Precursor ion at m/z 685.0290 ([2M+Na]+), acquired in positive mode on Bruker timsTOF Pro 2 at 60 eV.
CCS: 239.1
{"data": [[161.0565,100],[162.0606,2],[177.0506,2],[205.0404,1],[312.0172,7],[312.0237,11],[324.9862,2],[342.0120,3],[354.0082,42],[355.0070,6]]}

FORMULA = C12H11ClFN3O3S
